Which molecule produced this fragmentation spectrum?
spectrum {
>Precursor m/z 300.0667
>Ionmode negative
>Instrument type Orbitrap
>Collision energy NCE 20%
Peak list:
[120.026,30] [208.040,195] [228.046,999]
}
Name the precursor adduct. [M-H]-. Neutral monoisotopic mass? 301.0750. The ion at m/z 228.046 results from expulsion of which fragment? FH5O3. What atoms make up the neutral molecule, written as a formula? C16H12FNO4. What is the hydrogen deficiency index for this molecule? 11. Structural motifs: carboxylic acid; nitrile; benzene ring; aryl fluoride. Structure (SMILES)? CC(Oc1ccc(Oc2ccc(C#N)cc2F)cc1)C(=O)O. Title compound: Cyhalofop.
